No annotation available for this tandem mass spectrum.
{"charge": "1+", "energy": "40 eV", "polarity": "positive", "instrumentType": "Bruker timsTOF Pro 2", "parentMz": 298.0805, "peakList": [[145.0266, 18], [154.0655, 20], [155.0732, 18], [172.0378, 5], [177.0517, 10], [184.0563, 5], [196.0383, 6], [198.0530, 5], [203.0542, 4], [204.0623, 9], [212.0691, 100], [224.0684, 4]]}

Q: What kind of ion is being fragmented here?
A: [M+H]+
Q: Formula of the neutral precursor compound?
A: C13H10F3N3O2
Q: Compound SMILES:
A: O=C(O)c1nnn(-c2cccc(C(F)(F)F)c2)c1C1CC1
